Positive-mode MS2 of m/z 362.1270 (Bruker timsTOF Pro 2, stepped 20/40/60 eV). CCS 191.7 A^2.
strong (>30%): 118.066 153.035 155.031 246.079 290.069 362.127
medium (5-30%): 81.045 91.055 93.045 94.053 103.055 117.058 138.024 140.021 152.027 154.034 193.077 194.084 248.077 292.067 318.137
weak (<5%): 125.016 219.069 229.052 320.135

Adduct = [M+H]+
Fragments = 290.069 C14H13ClN3O2+, 246.079 C13H13ClN3+, 118.066 C8H8N+
Diagnostic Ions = 91.055 = benzyl/tropylium
Formula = C18H20ClN3O3
Groups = carboxylic acid; tertiary amine; benzene ring; morpholine; aryl chloride
Smiles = c1c(Cl)cccc1C1CN(Cc2cnc(C(=O)O)cn2)C(C)(C)CO1
